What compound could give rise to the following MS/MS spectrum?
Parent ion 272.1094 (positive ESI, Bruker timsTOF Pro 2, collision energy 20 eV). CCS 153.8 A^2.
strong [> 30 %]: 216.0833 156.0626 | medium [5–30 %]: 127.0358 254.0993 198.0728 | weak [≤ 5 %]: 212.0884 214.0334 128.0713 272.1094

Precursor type [M+H]+; M(neutral) = 272.1094 - 1.0073 = 271.1021 Da.
Accurate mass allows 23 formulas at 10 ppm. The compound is C13H15F2NO3 (+0.5 ppm, 6 rings plus double bonds).
Fragment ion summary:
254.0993 C13H14F2NO2+, loss of water (H2O)
216.0833 C10H12F2NO2+, loss of C3H4O
212.0884 C11H12F2NO+, loss of acetic acid (C2H4O2)
198.0728 C10H10F2NO+, loss of C3H6O2
156.0626 C8H8F2N+, loss of C5H8O3
127.0358 C7H5F2+, loss of C6H11NO3
Substructure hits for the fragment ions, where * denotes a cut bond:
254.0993 *C(=O)CCN(Cc1cccc(F)c1F)C(=O)CC
216.0833 *N(CCC(=O)O)Cc1cccc(F)c1F
212.0884 *CN(Cc1cccc(F)c1F)C(=O)CC
198.0728 *N(Cc1cccc(F)c1F)C(=O)CC
Candidate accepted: CCC(=O)N(CCC(=O)O)Cc1cccc(F)c1F, C13H15F2NO3.
